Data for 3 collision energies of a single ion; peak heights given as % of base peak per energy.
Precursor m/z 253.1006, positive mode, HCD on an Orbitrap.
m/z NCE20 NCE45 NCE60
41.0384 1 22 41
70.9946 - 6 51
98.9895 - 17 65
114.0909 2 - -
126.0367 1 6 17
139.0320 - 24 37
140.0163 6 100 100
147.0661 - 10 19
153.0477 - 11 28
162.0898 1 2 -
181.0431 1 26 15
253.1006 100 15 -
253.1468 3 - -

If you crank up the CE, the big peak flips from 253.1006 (C12H17N2O2S+) to 140.0163 (C6H6NOS+).
{"adduct": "[M+H]+", "fragments": "181.0431 C8H9N2OS+, 153.0477 C7H9N2S+, 140.0163 C6H6NOS+, 139.0320 C6H7N2S+, 41.0384 C3H5+", "formula": "C12H16N2O2S", "smiles": "Cc1nsc(C)c1C(=O)N(C1CC1)C1COC1"}
